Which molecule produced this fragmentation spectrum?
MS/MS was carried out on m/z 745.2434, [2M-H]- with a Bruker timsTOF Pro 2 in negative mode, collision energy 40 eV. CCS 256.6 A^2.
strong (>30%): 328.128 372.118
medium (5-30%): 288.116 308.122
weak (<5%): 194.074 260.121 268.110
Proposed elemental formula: C16H18F3N3O4
Notes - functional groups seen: carboxylic acid; amide; furan; pyrazole; trifluoromethyl
Proposed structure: FC(F)(F)C(NC(=O)c1cc(C(=O)O)c(CC)o1)c1c(C)nn(C)c1C
